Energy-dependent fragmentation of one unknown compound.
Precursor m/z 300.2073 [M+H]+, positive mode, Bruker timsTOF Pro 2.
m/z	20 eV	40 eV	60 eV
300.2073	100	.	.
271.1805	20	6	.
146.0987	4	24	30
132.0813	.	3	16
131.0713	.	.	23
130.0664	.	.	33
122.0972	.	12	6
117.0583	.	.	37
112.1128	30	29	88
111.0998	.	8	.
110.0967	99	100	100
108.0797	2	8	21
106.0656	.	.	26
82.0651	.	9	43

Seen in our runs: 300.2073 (C18H26N3O+) tops the low-energy scan, 110.0967 (C7H12N+) tops the high-energy scan.
{"formula": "C18H25N3O", "name": "1-(2-methyl-2,3-dihydro-1H-indol-1-yl)-2-{[1-(pyrrolidin-3-yl)cyclopropyl]amino}ethan-1-one", "smiles": "c12ccccc1N(C(=O)CNC1(C3CCNC3)CC1)C(C)C2"}
